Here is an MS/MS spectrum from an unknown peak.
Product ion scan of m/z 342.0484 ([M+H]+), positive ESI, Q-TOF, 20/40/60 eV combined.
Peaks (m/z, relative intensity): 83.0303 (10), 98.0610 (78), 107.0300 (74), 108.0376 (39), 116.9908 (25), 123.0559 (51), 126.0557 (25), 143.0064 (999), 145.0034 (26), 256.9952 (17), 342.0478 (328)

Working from [M+H]+: M = 342.0484 - 1.0073 = 341.0411 Da.
formula_candidates=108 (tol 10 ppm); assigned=C14H13ClFN3O2S; error=+3.0 ppm; rdbe=9
Breaking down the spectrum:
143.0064 C7H5ClF+, loss of C7H9N3O2S
108.0376 C7H5F+, loss of C7H9ClN3O2S
107.0300 C7H4F+, loss of C7H10ClN3O2S
98.0610 C5H8NO+, loss of C9H6ClFN2OS
Structure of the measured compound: 1-[(5-{[(5-chloro-2-fluorophenyl)methyl]sulfanyl}-1,3,4-oxadiazol-2-yl)methyl]pyrrolidin-2-one, C14H13ClFN3O2S, O=C1CCCN1Cc1nnc(SCc2cc(Cl)ccc2F)o1.
